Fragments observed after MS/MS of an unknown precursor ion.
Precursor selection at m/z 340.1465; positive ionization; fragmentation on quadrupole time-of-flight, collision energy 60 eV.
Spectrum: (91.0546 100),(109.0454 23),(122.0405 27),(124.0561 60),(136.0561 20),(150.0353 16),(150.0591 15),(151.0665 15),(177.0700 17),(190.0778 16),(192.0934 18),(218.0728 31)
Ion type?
[M+H]+
Anyone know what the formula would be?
C19H18FN3O2
Propose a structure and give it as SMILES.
COc1ccccc1CC(=O)Nc1c(-c2ccc(F)cc2)ncn1C
